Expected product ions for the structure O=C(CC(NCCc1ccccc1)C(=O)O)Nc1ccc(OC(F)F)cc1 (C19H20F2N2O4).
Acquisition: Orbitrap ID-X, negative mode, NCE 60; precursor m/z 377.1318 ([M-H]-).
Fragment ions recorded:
41.003:48 41.998:55 70.029:27 71.013:98 91.055:177 107.037:384 118.029:137 134.024:115 138.035:705 139.019:59 144.045:219 158.041:999 161.047:322 164.014:35 192.046:77 212.052:478
